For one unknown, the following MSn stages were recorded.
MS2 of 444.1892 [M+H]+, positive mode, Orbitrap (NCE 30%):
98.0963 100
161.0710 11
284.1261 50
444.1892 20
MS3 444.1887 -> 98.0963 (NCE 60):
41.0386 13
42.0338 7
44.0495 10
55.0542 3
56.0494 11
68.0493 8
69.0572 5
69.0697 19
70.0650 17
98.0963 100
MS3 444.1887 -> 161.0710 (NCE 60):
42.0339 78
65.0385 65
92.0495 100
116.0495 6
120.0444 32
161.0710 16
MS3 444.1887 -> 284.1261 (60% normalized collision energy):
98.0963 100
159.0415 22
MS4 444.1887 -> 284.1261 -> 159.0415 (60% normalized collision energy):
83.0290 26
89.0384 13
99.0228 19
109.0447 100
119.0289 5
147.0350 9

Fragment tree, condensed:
C24H25F3N3O2+ -(C18H13F3N2O2)-> C6H12N+
C24H25F3N3O2+ -(C15H16F3NO)-> C9H9N2O+
C24H25F3N3O2+ -(C9H8N2O)-> C15H17F3NO+ -(C7H11NO)-> C8H6F3+
Q: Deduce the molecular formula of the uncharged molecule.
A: C24H24F3N3O2
Q: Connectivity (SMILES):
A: Cc1nc2ccccc2c(=O)n1CC1CCN(C(=O)Cc2cccc(C(F)(F)F)c2)CC1
Q: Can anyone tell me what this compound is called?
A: 2-methyl-3-[(1-{2-[3-(trifluoromethyl)phenyl]acetyl}piperidin-4-yl)methyl]-3,4-dihydroquinazolin-4-one
